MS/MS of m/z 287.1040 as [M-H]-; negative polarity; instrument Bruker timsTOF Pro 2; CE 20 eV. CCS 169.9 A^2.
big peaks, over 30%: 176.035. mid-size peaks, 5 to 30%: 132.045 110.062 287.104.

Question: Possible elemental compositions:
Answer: C15H16N2O4 (+0.9 ppm), C9H18F2N2O6 (-7.0 ppm), C7H21ClN6O2S (-7.8 ppm); 37 CHNOPSFCl formulas within 10 ppm
Question: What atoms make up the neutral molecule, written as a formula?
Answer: C15H16N2O4
Question: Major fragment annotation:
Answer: 176.035 C9H6NO3-; 132.045 C8H6NO-; 110.062 C6H8NO-
Question: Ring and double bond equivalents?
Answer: 9
Question: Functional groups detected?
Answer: carboxylic acid; amide; nitrile; benzene ring
Question: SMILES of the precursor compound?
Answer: Cc1ccc(NC(=O)C2(C#N)CCOCC2)cc1C(=O)O
